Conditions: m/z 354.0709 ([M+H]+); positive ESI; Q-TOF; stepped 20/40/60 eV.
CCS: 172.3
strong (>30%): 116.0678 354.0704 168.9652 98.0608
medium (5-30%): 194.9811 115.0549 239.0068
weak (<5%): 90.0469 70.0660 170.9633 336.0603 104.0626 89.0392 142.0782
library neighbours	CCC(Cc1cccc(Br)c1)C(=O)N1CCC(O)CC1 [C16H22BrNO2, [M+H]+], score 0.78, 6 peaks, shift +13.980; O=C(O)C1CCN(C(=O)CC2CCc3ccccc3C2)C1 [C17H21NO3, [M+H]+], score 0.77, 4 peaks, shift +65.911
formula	C16H20BrNO3
smiles	O=C(O)C1CCN(C(=O)CCCCc2ccc(Br)cc2)C1
